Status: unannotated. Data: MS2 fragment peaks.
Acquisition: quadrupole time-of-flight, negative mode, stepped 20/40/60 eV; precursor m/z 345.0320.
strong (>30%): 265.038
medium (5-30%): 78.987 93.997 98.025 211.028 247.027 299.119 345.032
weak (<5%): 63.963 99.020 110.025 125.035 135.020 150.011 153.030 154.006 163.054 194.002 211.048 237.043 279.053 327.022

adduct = [M-H]-
formula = C13H15ClN2O5S
groups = amide, alcohol, benzene ring, aryl chloride
smiles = O=C(CNC(=O)c1ccccc1Cl)NC1CS(=O)(=O)CC1O
name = 2-[(2-chlorophenyl)formamido]-N-[(3S,4S)-4-hydroxy-1,1-dioxo-1lambda6-thiolan-3-yl]acetamide
